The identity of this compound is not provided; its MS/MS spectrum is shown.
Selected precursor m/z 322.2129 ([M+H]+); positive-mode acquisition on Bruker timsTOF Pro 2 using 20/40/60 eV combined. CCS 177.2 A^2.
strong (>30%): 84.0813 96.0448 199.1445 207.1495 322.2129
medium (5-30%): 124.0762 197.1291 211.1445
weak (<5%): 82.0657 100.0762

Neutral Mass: 321.2052
Precursor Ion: C17H28N3O3+
Fragments: 199.1445 C10H19N2O2+; 96.0448 C5H6NO+; 84.0813 C5H10N+
Diagnostic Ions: 100.0762 = methylene-morpholinium, 84.0813 = tetrahydropyridinium (piperidine type)
Formula: C17H27N3O3
Rdbe: 6
Groups: amide, tertiary amine, piperidine, morpholine
Smiles: CCc1noc(C)c1CN1CCCCC1C(=O)N1CCOCC1
